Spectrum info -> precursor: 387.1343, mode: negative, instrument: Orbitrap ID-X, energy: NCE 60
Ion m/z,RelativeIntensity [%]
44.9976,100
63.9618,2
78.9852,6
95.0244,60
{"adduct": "[M+HCOO]-", "candidate_formulas": "C14H22N4O4S (-0.2 ppm), C17H19ClN6 (+0.4 ppm), C12H24F2N4OS2 (+0.4 ppm), C12H16F2N8O2 (-1.0 ppm), C14H28ClFN2S2 (-1.6 ppm); 33 CHNOPSFCl formulas within 5 ppm", "formula": "C14H22N4O4S", "fragments": "95.0244 C4H3N2O-; 78.9852 CH3O2S-", "groups": "amide; sulfonamide; pyrimidine", "smiles": "CN(CC(=O)NC1CCC(Oc2ncccn2)CC1)S(C)(=O)=O"}
